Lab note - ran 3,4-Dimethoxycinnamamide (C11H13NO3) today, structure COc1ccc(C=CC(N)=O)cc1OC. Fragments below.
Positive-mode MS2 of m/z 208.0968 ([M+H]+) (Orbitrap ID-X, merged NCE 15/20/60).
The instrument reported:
# > 30 %
191.0704 [C11H11O3+]
# 5–30 %
91.0540 [C7H7+]; 103.0540 [C8H7+]; 105.0333 [C7H5O+]; 119.0491 [C8H7O+]; 132.0569 [C9H8O+]; 133.0284; 148.0520 [C9H8O2+]; 208.0972 [C11H14NO3+]
# ≤ 5 %
102.0462 [C8H6+]; 120.0570 [C8H8O+]; 147.0442 [C9H7O2+]
